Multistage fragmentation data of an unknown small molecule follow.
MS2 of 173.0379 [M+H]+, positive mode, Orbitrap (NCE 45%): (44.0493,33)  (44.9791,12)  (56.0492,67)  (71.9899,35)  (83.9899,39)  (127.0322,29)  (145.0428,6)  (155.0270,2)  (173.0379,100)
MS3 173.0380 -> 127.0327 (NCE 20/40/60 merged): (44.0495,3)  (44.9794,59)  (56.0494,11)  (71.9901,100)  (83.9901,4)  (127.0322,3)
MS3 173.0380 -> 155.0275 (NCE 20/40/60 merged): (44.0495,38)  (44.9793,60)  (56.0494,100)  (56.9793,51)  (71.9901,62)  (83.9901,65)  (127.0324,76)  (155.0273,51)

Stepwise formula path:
C6H9N2O2S+ -(CH2O2)-> C5H7N2S+
C6H9N2O2S+ -(H2O)-> C6H7N2OS+
Question: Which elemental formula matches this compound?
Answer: C6H8N2O2S
Question: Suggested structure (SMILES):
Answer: CCNc1nc(C(=O)O)cs1
